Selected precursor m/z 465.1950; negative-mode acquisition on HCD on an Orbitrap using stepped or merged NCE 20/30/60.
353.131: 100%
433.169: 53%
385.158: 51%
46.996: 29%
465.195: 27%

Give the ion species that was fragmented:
[M-H]-
Neutral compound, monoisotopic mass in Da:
466.2039
Possible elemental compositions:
C17H26N10O6 (-3.0 ppm), C25H30N4O3S (-3.4 ppm), C14H35FN6O6S2 (-4.5 ppm); 112 CHNOPSFCl formulas within 5 ppm
Which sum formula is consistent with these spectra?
C25H30N4O3S
Peak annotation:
433.169 C24H25N4O2S-; 385.158 C21H25N2O3S-; 46.996 CH3S-
What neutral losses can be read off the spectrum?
CH4O (methanol) to 433.169
So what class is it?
Organic acids and derivatives > Carboxylic acids and derivatives > Amino acids, peptides, and analogues
Can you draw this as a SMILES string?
COC(=O)C(CCSC)NC(=O)c1ccc(CNCc2cnc[nH]2)cc1-c1ccccc1C
